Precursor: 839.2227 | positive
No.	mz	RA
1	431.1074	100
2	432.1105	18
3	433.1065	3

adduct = [2M+Na]+
formula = C19H24N2O4S2
precursor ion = C38H48N4NaO8S4+
rdbe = 9
instrument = Bruker timsTOF Pro 2
collision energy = 40 eV
ccs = 281.8
